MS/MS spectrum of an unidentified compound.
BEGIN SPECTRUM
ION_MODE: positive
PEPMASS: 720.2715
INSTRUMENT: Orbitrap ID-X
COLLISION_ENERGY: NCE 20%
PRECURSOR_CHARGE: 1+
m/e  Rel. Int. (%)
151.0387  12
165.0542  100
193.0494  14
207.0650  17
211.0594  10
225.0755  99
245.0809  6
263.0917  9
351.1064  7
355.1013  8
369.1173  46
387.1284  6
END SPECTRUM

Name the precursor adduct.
[M+NH4]+
Best-fit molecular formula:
C31H42O18
Which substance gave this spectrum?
Neonuezhenide
SMILES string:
CC=C1C(OC2OC(CO)C(O)C(O)C2O)OC=C(C(=O)OC)C1CC(=O)OCC1OC(OCCc2ccc(O)c(O)c2)C(O)C(O)C1O
Occurrence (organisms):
Ligustrum lucidum, Ligustrum japonicum
